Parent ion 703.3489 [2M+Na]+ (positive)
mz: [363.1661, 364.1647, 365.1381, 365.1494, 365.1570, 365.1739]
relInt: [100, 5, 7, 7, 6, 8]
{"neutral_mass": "340.1787", "formula": "C20H24N2O3", "precursor_ion": "C40H48N4NaO6+", "instrument": "Bruker timsTOF Pro 2", "collision_energy": "40 eV"}
